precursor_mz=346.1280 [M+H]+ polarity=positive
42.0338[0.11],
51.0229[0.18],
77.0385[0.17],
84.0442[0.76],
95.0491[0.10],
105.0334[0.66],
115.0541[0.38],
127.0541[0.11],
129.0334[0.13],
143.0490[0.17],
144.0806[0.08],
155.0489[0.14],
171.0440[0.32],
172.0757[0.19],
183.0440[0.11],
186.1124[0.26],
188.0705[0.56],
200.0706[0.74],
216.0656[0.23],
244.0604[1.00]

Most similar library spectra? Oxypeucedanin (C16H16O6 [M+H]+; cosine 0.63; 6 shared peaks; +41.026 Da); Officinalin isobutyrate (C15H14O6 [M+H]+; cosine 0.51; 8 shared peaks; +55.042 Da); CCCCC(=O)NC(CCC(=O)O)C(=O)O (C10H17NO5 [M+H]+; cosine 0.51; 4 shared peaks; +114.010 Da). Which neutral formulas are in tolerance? C12H20FN7S2 (+0.5 ppm), C18H19NO6 (-1.5 ppm), C13H19F4NO5 (+2.3 ppm), C11H25ClN3O5P (-3.8 ppm); 35 CHNOPSFCl formulas within 5 ppm. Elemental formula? C18H19NO6. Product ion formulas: 244.0604 C13H10NO4+, 200.0706 C12H10NO2+, 188.0705 C11H10NO2+, 186.1124 C9H16NO3+, 171.0440 C11H7O2+, 115.0541 C9H7+, 105.0334 C7H5O+, 84.0442 C4H6NO+. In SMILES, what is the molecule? C1CCC(COC(=O)C2=C(C)NC3(O)c4ccccc4C(=O)C23O)O1. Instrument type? Orbitrap ID-X, MSn scans merged into one pseudo-MS2. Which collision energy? stepped or merged NCE 15/20/40/60.
